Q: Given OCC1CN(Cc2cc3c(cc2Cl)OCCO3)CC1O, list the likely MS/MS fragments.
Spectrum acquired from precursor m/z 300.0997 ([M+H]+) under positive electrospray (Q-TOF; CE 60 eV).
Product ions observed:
```text
74.016:6 = C6H2+
75.023:17 = C6H3+
91.055:21 = C7H7+
102.047:3 = C8H6+
111.000:33 = C6H4Cl+
127.032:6 = C7H8Cl+
129.011:3 = C6H6ClO+
138.995:13 = C7H4ClO+
155.026:14 = C8H8ClO+
157.006:100 = C7H6ClO2+
165.011:9 = C9H6ClO+
183.022:41 = C9H8ClO2+
```
Collision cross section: 166.0
